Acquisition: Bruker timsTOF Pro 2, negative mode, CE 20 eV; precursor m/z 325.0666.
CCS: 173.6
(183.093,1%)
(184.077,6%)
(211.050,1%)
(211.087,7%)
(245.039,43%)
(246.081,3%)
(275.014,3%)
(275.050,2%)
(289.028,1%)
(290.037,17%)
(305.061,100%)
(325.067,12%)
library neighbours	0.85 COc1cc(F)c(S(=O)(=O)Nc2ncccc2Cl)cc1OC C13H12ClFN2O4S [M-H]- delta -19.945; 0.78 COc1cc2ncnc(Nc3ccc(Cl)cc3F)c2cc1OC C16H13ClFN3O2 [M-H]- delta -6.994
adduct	[M-H]-
candidate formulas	C8H14F4N2O7 (+0.5 ppm), C14H15FN2O4S (+0.7 ppm), C16H19ClO3S (-1.4 ppm), C10H20ClN4O2PS (+1.7 ppm), C14H18N2O3S2 (-6.2 ppm); 85 CHNOPSFCl formulas within 10 ppm
formula	C14H15FN2O4S
smiles	COc1cc(F)c(S(=O)(=O)Nc2cc(C)ccn2)cc1OC
